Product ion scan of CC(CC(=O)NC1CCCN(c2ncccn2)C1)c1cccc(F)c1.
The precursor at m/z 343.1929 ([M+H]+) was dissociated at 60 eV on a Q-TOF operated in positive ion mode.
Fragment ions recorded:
[77.040,0.082]
[79.030,0.140]
[81.046,0.031]
[96.056,0.059]
[103.055,0.415]
[106.041,0.075]
[107.061,0.035]
[108.056,0.467]
[109.048,0.157]
[120.056,0.050]
[123.061,0.401]
[133.064,0.032]
[134.072,1.000]
[147.080,0.033]
[160.088,0.047]
[162.104,0.460]
Collision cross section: 171.3
